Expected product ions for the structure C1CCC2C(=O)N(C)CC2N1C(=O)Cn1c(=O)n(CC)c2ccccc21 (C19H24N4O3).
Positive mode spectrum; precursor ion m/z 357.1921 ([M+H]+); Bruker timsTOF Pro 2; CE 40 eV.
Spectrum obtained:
S (30-100%) at m/z 175.0871 [C10H11N2O+].
M (5-30%) at m/z 119.0608 [C7H7N2+], 147.0558 [C8H7N2O+].
